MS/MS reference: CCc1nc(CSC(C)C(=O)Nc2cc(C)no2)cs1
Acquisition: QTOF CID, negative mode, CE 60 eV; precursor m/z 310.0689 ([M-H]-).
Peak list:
70.995 6 C3H3S-
95.024 4 C4H3N2O-
96.032 3 C4H4N2O-
97.001 2 C4H3NS-
97.041 100 C4H5N2O-
102.010 2
110.013 6 C4H2N2O2-
110.025 5 C5H4NO2-
112.022 17 C5H6NS-
142.986 16 C5H5NS2-
142.991 5
155.993 2 C6H6NS2-
158.007 3
158.012 4 C6H8NS2-
161.071 3
CCS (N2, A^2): 176.2
